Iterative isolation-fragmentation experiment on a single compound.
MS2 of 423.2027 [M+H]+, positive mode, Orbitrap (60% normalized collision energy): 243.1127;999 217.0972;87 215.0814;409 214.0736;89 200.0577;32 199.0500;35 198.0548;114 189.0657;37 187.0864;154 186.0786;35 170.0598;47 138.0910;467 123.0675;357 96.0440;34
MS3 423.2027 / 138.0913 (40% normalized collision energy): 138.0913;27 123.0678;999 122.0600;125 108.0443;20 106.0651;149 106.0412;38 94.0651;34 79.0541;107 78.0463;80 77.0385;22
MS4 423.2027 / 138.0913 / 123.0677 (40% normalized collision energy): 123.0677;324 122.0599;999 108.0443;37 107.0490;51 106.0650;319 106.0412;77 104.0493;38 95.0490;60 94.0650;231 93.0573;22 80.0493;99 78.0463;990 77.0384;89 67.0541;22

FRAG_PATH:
C23H27N4O4+, minus C15H15N3O3 gives C8H12NO+, minus CH3 gives C7H9NO+
Formula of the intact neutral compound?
C23H26N4O4
Which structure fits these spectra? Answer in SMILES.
CCOc1ccc(-c2ccc(=O)n(CCNC(=O)Nc3cc(C)ccc3OC)n2)cc1
